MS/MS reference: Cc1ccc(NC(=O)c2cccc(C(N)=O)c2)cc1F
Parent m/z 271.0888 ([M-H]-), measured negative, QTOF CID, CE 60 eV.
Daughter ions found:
tall at m/z 124.0562	125.0432.
medium at m/z 102.0329	104.0522	104.0585	120.0409	213.0607	218.0533.
